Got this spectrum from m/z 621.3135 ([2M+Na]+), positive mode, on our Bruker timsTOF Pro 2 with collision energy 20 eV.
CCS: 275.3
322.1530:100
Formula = C17H21N3O2
Fragments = 322.1530 C17H21N3NaO2+
